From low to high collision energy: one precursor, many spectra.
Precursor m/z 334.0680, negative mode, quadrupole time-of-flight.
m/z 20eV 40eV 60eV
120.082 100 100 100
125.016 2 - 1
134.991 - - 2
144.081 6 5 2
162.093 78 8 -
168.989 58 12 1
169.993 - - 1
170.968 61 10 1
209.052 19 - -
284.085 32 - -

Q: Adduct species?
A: [M-H]-
Q: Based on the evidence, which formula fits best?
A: C17H18ClNO2S
Q: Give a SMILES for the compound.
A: Cc1cccc(C)c1NC(=O)CS(=O)Cc1cccc(Cl)c1
